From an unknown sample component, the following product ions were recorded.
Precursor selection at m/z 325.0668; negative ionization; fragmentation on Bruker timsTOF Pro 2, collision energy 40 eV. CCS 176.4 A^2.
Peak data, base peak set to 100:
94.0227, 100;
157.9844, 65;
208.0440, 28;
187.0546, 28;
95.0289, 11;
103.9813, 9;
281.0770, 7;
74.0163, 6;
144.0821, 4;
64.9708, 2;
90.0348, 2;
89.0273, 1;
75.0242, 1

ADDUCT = [M-H]-
FORMULA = C14H15FN2O4S
SMILES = O=S(=O)(c1ccc(C(=O)O)cc1F)N(CCC#N)CC1CC1
